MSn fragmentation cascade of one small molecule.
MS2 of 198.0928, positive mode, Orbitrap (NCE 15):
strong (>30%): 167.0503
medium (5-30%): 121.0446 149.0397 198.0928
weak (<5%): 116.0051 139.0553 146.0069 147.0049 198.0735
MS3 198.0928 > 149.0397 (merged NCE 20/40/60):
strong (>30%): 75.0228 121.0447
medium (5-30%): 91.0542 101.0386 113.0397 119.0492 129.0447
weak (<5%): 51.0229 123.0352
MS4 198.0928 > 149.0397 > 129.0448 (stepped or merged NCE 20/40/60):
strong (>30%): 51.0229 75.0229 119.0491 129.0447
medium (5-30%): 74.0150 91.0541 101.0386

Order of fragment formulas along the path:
C10H13FNO2+ -(CH7NO)-> C9H6FO+
- Fragmented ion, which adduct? [M+H]+
- Composition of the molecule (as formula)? C10H12FNO2
- 2D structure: CNC(C)(C(=O)O)c1ccc(F)cc1
- Exam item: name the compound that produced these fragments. 2-(4-fluorophenyl)-2-(methylamino)propanoic acid
